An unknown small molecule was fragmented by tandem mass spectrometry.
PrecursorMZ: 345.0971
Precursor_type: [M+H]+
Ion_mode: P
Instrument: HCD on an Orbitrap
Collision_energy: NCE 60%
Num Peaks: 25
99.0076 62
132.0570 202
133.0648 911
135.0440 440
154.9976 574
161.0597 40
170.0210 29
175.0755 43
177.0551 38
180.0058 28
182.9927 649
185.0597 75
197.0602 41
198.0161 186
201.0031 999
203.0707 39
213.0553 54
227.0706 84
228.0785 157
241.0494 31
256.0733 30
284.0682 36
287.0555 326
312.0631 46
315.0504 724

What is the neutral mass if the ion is [M+H]+? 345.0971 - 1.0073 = 344.0898 Da.
Filtering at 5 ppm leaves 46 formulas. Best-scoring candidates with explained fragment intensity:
C13H13N8O2P -0.2 ppm, 92%
C18H16O7 +0.6 ppm, 100%
C16H18F2O4S +1.3 ppm, 96%
Preferred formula C18H16O7 -- +0.6 ppm, RDBE 11, strongest fragment support.
Interpretation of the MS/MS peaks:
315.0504 C16H11O7+, loss of C2H6
312.0631 C17H12O6+, loss of CH5O
287.0555 C15H11O6+, loss of C3H6O
284.0682 C16H12O5+, loss of C2H5O2
177.0551 C10H9O3+, loss of C8H8O4
Biosynthetic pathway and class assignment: Shikimates and Phenylpropanoids; Flavonoids
Detected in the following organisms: Mentha x piperita, Limnophila geoffrayi, Ocimum americanum, Helianthus annuus and 26 more
The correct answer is Nevadensin, C18H16O7, SMILES COc1ccc(-c2cc(=O)c3c(O)c(OC)c(O)c(OC)c3o2)cc1.
